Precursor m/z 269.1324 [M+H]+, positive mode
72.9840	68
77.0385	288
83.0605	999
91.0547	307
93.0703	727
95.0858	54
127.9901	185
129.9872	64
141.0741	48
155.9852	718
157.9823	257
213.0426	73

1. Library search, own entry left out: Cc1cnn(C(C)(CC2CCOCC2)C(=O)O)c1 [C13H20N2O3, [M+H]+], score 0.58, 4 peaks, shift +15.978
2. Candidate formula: C13H20N2O2S
3. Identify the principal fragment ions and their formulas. 141.0741 C8H13S+; 95.0858 C7H11+; 93.0703 C7H9+; 91.0547 C7H7+; 83.0605 C4H7N2+; 77.0385 C6H5+
4. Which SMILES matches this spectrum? CSCC1CCC(C(=O)O)(n2cc(C)cn2)CC1
5. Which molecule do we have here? 1-(4-methyl-1H-pyrazol-1-yl)-4-[(methylsulfanyl)methyl]cyclohexane-1-carboxylic acid
6. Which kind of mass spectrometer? Bruker timsTOF Pro 2
7. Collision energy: 40 eV
8. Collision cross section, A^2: 162.8
